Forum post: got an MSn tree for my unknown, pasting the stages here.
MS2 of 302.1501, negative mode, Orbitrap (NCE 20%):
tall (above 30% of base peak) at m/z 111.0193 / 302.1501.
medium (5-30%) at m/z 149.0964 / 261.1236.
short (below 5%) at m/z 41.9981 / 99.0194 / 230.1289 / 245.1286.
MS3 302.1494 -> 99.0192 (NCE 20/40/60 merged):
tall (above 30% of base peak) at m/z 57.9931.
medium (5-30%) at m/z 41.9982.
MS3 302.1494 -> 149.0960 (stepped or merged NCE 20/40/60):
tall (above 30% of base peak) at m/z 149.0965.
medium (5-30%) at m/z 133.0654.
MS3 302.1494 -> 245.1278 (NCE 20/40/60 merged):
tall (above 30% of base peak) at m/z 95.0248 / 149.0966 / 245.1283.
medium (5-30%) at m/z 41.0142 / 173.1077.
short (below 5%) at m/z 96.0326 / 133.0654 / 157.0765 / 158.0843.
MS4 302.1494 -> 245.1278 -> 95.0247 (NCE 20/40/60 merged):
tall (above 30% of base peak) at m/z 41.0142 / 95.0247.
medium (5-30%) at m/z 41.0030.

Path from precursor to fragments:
C16H20N3O3- -(C2H3NO)-> C14H17N2O2-
ADDUCT: [M-H]-
FORMULA: C16H21N3O3
SMILES: Cc1nonc1NC(=O)C(C)Oc1ccc(C(C)(C)C)cc1
